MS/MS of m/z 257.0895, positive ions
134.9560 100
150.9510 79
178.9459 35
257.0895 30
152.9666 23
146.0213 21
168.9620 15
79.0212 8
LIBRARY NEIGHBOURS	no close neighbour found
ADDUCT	[M+Na]+
CANDIDATE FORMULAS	C12H14N2O3 (-0.7 ppm), C7H15ClN6O (+3.0 ppm), C6H15N6O2P (+3.7 ppm), C7H14F4N2O2 (+4.9 ppm); 5 CHNOPSFCl formulas within 5 ppm
FORMULA	C12H14N2O3
SMILES	O=C(O)C1CCCN(C(=O)c2ccccn2)C1
INSTRUMENT	Orbitrap ID-X
COLLISION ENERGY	NCE 30
